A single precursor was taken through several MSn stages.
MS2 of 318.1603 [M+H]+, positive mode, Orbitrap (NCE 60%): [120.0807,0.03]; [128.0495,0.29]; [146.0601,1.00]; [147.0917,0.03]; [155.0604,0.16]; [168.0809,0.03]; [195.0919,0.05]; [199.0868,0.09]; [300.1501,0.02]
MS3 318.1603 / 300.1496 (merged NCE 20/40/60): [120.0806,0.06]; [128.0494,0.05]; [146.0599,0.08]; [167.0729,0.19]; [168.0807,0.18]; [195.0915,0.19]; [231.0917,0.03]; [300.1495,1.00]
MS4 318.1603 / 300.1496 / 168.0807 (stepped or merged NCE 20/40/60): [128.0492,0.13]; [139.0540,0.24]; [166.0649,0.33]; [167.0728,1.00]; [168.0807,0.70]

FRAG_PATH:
C20H20N3O+, minus H2O gives C20H18N3+
1. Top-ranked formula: C20H19N3O
2. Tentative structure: O=C(c1ccc2ccccc2n1)N1CCN(c2ccccc2)CC1
3. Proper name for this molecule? 2-[(4-phenyl-1-piperazinyl)carbonyl]quinoline
